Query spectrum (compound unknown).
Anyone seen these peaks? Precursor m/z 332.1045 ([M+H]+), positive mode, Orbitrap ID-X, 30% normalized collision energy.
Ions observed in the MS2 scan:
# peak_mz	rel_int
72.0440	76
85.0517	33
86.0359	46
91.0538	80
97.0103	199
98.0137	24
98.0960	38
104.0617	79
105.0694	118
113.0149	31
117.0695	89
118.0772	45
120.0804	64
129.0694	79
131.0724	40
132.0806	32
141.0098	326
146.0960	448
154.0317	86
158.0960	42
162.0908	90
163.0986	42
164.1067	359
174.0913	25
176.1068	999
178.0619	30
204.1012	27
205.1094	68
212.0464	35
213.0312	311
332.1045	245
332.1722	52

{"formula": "C18H18ClNO3", "smiles": "O=C(COc1ccc(Cl)cc1)N1CCOC(c2ccccc2)C1"}
